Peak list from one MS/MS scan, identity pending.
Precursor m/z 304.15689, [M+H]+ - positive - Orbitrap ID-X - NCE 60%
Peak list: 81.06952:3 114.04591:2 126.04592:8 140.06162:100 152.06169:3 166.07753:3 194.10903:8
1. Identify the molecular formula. C15H18FN5O
2. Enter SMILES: Cc1cnc(OCC2CCCN(c3ncc(F)cn3)C2)nc1
